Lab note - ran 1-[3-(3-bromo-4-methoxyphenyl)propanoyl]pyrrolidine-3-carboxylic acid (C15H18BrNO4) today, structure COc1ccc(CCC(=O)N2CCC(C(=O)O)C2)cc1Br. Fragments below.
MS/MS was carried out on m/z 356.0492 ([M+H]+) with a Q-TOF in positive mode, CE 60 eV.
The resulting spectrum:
**abundant (> 30 %)** 198.9761
**less abundant (5–30 %)** 77.0391; 98.0605; 105.0341; 134.0734
**low abundance (≤ 5 %)** 70.0658; 116.0714
Collision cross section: 174.8
